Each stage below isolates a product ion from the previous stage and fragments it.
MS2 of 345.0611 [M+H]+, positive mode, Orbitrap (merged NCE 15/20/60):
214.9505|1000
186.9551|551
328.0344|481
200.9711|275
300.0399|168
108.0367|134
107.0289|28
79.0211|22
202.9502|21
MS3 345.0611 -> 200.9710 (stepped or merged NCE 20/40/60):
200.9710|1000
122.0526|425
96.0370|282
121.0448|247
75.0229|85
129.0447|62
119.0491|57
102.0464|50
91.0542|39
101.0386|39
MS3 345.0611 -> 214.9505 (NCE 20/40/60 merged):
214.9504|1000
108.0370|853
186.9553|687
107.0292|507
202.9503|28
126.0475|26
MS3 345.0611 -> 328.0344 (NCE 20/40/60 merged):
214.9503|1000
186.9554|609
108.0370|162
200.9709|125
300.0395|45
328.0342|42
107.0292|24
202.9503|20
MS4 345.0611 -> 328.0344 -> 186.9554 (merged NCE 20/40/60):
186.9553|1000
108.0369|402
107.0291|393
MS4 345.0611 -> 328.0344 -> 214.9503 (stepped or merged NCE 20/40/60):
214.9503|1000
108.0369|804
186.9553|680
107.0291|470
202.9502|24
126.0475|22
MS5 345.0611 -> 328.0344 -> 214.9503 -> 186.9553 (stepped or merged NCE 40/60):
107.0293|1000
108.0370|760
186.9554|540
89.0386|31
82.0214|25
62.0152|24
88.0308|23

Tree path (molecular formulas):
C14H19BrFN2O2+ -(C6H14N2O)-> C8H5BrFO+
C14H19BrFN2O2+ -(H3N)-> C14H16BrFNO2+ -(C7H11NO2)-> C7H5BrF+
C14H19BrFN2O2+ -(H3N)-> C14H16BrFNO2+ -(C6H11NO)-> C8H5BrFO+ -(CO)-> C7H5BrF+
FORMULA	C14H18BrFN2O2
SMILES	Cc1c(Br)cc(F)cc1C(=O)N(CC(N)=O)CC(C)C
